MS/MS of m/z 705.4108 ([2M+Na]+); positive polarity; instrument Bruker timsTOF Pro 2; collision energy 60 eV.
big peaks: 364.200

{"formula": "C20H27N3O2", "precursor_ion": "C40H54N6NaO4+", "fragments": "364.200 C20H27N3NaO2+"}
